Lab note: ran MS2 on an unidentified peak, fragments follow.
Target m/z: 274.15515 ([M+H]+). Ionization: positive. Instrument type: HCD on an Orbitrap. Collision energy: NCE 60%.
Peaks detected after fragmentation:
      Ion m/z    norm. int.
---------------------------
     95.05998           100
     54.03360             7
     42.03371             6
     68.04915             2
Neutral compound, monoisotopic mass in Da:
273.1477
What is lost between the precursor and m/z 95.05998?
C10H13NO2
From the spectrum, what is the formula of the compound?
C15H19N3O2
Elucidated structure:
c1(CN(C)C(C(=O)O)c2ccccc2C)cnn(C)c1
